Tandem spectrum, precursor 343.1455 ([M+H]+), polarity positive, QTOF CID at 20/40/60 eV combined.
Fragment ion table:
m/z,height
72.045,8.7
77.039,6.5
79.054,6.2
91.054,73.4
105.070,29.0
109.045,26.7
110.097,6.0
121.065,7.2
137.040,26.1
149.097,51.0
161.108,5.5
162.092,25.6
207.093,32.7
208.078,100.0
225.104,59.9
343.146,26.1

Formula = C19H19FN2O3
Smiles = O=C(Cc1ccccc1)NCCNC(=O)C1Cc2cc(F)ccc2O1
